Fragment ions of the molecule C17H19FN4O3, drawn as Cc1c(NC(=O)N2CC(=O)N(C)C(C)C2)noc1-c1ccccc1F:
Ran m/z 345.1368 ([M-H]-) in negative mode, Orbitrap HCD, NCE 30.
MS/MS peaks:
Peak: 41.9981 / 100.0
Peak: 95.0295 / 7.1
Peak: 127.0871 / 32.0
Peak: 144.0448 / 7.3
Peak: 176.0508 / 11.0
Peak: 191.0618 / 7.5
Peak: 194.0806 / 7.0
Peak: 310.1069 / 9.4
